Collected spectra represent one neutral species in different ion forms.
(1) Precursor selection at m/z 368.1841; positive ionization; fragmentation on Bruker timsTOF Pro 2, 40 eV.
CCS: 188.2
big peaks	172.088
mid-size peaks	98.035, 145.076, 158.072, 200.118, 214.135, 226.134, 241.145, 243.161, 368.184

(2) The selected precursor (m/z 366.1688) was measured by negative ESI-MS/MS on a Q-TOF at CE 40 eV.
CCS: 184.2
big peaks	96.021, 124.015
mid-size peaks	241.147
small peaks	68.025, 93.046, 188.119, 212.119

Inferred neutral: 367.1768 from 368.1841 as [M+H]+, 367.1761 from 366.1688 as [M-H]-
FORMULA	C18H21N7O2
FRAGMENTS	from the [M+H]+ precursor, 243.161 C14H19N4+; 226.134 C14H16N3+; 214.135 C13H16N3+; 200.118 C12H14N3+; 172.088 C10H10N3+
SMILES	CC1(C)Cc2c(cnn2-c2ccncc2)CN(C(=O)Cn2cn[nH]c2=O)C1
